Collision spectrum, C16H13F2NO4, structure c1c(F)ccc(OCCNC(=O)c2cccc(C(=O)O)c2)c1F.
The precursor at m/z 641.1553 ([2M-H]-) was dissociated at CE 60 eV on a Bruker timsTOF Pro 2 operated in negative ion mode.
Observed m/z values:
190.051   15 "C10H8NO3-"
146.061   14 "C9H8NO-"
129.016   100 "C6H3F2O-"
Ion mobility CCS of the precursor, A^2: 246.8
